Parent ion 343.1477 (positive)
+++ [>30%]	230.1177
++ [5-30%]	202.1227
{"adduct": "[M+H]+", "neutral_mass": "342.1402", "candidate_formulas": "C11H24ClFN6OS (-0.2 ppm), C19H22N2O2S (+0.7 ppm), C9H20F2N8O2S (+1.8 ppm), C24H19FO (-4.6 ppm); 31 CHNOPSFCl formulas within 5 ppm", "formula": "C19H22N2O2S", "smiles": "N(Cc1cccs1)C(=O)C(CC)N1C(=O)CCCc2ccccc21", "name": "2-(2-OXO-2,3,4,5-TETRAHYDRO-1H-1-BENZAZEPIN-1-YL)-N-[(THIOPHEN-2-YL)METHYL]BUTANAMIDE", "instrument": "Orbitrap ID-X", "collision_energy": "15% (normalized)"}
